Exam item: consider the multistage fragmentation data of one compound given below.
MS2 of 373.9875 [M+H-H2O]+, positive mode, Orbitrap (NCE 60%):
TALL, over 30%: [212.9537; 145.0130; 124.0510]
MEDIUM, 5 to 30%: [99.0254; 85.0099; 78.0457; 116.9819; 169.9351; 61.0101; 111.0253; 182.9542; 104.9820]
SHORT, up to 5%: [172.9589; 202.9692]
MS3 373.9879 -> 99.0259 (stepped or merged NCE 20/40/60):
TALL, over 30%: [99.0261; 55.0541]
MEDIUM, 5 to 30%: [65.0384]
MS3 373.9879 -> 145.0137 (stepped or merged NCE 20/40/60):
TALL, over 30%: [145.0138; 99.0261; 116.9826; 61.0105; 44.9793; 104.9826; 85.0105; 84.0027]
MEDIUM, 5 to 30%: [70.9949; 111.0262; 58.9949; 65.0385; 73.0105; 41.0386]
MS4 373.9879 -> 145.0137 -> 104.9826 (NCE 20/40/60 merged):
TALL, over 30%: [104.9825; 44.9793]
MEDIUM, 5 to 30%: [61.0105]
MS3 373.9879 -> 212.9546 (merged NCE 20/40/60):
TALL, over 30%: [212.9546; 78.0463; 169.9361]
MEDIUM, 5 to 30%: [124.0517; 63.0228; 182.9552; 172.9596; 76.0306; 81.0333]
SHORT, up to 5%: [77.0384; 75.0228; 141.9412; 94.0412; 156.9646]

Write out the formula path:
C14H17BrNO2S2+ -(C9H10BrNO2S)-> C5H7S+
C14H17BrNO2S2+ -(C8H8BrNO2)-> C6H9S2+ -(C3H4)-> C3H5S2+
C14H17BrNO2S2+ -(C6H11NS2)-> C8H6BrO2+
{"formula": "C14H18BrNO3S2", "smiles": "C(NC(=O)c1cc(OC)ccc1Br)C1(O)CSCCSC1"}
